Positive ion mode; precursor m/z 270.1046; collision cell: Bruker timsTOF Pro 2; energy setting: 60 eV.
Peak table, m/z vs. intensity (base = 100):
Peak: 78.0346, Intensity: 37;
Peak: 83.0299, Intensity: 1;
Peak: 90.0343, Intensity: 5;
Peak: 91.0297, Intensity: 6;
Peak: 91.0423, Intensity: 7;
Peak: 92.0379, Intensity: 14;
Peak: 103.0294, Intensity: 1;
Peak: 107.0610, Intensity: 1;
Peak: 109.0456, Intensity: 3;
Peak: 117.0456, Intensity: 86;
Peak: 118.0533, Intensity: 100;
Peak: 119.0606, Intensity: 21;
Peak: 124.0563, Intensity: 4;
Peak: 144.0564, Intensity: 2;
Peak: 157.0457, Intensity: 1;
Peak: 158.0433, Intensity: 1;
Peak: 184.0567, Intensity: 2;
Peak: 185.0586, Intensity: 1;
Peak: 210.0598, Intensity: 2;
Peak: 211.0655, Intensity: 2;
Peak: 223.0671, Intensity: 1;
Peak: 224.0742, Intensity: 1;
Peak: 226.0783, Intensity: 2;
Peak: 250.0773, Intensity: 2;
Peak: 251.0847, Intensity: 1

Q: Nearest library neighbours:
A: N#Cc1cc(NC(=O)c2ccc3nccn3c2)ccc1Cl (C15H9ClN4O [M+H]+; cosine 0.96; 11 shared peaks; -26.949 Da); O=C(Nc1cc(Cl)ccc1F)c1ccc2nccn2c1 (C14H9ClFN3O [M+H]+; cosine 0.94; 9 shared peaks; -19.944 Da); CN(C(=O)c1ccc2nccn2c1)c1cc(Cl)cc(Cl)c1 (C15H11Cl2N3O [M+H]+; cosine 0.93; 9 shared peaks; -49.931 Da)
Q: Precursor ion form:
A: [M+H]+
Q: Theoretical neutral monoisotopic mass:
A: 269.0964
Q: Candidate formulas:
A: C12H13F2N3O2 (-1.0 ppm), C13H17FNO2P (-2.9 ppm), C15H12FN3O (+3.3 ppm), C11H21Cl2NO2 (+8.9 ppm), C10H15N5O2S (+10.0 ppm); 21 CHNOPSFCl formulas within 10 ppm
Q: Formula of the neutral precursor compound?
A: C15H12FN3O
Q: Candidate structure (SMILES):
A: Cc1cc(F)ccc1NC(=O)c1ccc2nccn2c1
